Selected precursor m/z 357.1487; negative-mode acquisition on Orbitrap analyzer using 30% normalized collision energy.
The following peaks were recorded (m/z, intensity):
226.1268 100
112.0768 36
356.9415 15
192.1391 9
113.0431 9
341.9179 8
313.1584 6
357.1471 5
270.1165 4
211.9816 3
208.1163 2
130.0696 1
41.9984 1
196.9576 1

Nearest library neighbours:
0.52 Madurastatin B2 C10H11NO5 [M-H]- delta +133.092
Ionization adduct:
[M-H]-
Write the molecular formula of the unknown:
C16H26N2O5S
Q: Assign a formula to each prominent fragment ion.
313.1584 C15H25N2O3S-; 226.1268 C12H20NOS-; 192.1391 C12H18NO-; 113.0431 C6H9S-; 112.0768 C6H10NO-
